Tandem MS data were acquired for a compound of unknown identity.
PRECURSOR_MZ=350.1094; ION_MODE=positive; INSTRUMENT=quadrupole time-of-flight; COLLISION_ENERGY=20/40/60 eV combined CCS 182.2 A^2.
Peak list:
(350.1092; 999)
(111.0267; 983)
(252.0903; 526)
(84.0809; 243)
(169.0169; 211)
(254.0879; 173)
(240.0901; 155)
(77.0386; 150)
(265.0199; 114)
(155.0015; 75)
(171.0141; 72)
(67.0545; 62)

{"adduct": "[M+H]+", "formula": "C17H20ClN3OS", "smiles": "O=C(c1cnc(NCCc2ccsc2)c(Cl)c1)N1CCCCC1"}
